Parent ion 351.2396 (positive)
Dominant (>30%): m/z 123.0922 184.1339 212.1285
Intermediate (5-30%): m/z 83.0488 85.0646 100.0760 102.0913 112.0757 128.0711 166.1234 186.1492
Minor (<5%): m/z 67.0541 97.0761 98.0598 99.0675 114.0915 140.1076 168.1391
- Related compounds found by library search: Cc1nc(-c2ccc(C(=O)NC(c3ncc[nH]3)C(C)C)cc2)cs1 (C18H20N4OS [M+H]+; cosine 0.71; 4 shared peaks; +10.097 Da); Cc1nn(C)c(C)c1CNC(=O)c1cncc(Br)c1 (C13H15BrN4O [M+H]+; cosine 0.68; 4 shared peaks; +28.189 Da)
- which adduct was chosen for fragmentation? [M+H]+
- Formulas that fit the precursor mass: C18H30N4O3 (+1.5 ppm), C13H31ClN8O (+4.0 ppm), C16H27FN8 (-5.6 ppm), C23H30N2O (-10.0 ppm); 20 CHNOPSFCl formulas within 10 ppm
- Elemental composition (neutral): C18H30N4O3
- Label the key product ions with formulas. 212.1285 C11H18NO3+, 186.1492 C10H20NO2+, 184.1339 C10H18NO2+, 166.1234 C10H16NO+, 123.0922 C7H11N2+, 102.0913 C5H12NO+, 100.0760 C5H10NO+, 85.0646 C5H9O+
- What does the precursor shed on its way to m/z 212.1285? C7H13N3
- Resolved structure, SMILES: Cc1c(C(C)NC(=O)N(CC2CCCO2)CC2CCCO2)cnn1C
- Give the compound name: 1-[1-(1,5-dimethyl-1H-pyrazol-4-yl)ethyl]-3,3-bis[(oxolan-2-yl)methyl]urea
- Which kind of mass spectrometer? Bruker timsTOF Pro 2
- CE: 40 eV
- CCS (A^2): 185.2
